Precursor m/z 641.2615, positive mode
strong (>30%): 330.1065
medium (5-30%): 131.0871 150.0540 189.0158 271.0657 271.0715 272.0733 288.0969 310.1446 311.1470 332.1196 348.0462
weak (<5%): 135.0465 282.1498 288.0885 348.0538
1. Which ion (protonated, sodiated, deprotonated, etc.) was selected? [2M+Na]+
2. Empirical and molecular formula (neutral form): C19H19NO3
3. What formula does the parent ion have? C38H38N2NaO6+
4. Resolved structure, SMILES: Cc1cccc(C2(C(=O)NCc3ccc(C(=O)O)cc3)CC2)c1
5. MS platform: Bruker timsTOF Pro 2
6. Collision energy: 20/40/60 eV combined
7. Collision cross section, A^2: 246.9
